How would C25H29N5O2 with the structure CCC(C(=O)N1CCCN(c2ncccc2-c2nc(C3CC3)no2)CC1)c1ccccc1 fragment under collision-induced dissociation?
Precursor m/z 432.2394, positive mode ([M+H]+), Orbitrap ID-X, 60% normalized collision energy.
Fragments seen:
m/z;Int.;annotation
91.0538;100;C7H7+
161.0706;21;
119.0851;18;C9H11+
147.0549;16;
229.1083;6;C12H13N4O+
165.0656;6;
58.0648;6;C3H8N+
179.0813;4;
175.0863;3;
133.0392;2;
